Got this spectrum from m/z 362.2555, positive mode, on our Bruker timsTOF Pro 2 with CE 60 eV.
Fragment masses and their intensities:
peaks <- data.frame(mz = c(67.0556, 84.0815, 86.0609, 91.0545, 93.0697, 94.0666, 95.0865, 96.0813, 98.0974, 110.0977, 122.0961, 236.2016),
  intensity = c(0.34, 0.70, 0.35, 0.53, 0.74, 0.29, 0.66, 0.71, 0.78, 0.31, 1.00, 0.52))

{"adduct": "[M+H]+", "formula": "C19H31N5O2", "smiles": "NC(=O)c1ncn(C2CCN(CC3CCC4(CCCCC4)O3)CC2)c1N", "name": "5-amino-1-[1-({1-oxaspiro[4.5]decan-2-yl}methyl)piperidin-4-yl]-1H-imidazole-4-carboxamide"}
